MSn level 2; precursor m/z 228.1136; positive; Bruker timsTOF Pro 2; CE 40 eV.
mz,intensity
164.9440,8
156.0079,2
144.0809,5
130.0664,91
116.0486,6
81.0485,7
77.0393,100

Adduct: [M+H-H2O]+
Formula: C13H15N3O2
Precursor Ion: C13H14N3O+
Groups: amide; benzene ring
Smiles: Cc1noc(CCCC(=O)Nc2ccccc2)n1
